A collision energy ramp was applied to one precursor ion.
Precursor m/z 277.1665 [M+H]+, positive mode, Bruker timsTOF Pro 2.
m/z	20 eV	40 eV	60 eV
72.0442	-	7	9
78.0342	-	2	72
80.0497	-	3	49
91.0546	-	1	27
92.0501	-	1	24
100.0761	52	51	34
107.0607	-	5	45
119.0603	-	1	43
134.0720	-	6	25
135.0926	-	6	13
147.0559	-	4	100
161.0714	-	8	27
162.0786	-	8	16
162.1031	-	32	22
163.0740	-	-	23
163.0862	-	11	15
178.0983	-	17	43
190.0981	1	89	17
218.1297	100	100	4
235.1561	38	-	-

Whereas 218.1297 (C12H16N3O+) is the most intense fragment under gentle conditions, 147.0559 (C8H7N2O+) prevails under harsh ones.
- Key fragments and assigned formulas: 235.1561 C12H19N4O+, 218.1297 C12H16N3O+, 190.0981 C10H12N3O+, 178.0983 C9H12N3O+, 163.0862 C9H11N2O+, 162.1031 C9H12N3+, 162.0786 C9H10N2O+, 161.0714 C9H9N2O+
- Empirical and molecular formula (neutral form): C14H20N4O2
- Write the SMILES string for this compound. CCc1nn(CCCNC(C)=O)c(=O)c(C#N)c1CC
